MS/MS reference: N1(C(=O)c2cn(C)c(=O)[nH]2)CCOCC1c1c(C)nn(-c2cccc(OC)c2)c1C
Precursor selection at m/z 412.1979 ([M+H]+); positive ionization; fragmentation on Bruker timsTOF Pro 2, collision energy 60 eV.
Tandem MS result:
above 30% of base peak: 125.0349 [C5H5N2O2+] | 5-30%: 124.0510 [C5H6N3O+] / 69.0448 [C3H5N2+] / 148.0759 [C9H10NO+] / 245.1287 [C14H17N2O2+] / 97.0399 [C4H5N2O+] / 107.0495 [C7H7O+] | below 5%: 168.0770 [C7H10N3O2+] / 203.1179 [C12H15N2O+] / 77.0387 [C6H5+] / 201.1028 [C12H13N2O+] / 215.1181 [C13H15N2O+]
